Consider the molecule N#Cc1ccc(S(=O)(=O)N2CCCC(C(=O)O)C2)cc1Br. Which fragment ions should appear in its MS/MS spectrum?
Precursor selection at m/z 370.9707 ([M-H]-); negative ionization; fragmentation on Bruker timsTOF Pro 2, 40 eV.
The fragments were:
s 30-100%: [78.9186 [Br-], 263.0186]
m 5-30%: [194.9560, 195.9403, 326.9801 [C12H12BrN2O2S-]]
w 0-5%: [243.9082 [C7H3BrNO2S-]]
CCS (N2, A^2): 170.0
